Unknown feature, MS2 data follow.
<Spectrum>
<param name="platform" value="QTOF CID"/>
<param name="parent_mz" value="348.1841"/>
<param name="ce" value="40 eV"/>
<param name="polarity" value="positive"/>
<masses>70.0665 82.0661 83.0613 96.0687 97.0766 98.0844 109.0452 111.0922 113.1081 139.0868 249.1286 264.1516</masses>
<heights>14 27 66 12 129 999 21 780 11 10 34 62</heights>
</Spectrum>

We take [M+H]+, so the intact neutral weighs 348.1841 - 1.0073 = 347.1768 Da.
Elemental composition C17H22FN5O2 (+3.1 ppm, RDBE 9), picked from 38 formulas within 10 ppm.
Formulas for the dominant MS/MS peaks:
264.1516 C14H19FN3O+, loss of C3H4N2O
111.0922 C6H11N2+, loss of C11H12FN3O2
98.0844 C5H10N2+, loss of C12H13FN3O2
97.0766 C5H9N2+, loss of C12H14FN3O2
83.0613 C4H7N2+, loss of C13H16FN3O2
The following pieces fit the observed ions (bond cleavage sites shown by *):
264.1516 *C1CN(CC(=O)NCc2ccccc2F)CCN1C
111.0922 *CN1CCN(C)C(*)C1
98.0844 *C1CN(*)CCN1C
97.0766 *C1CN(*)CCN1C
Match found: C17H22FN5O2 / N(Cc1ccccc1F)C(=O)CN1CCN(C)C(c2nc(C)no2)C1
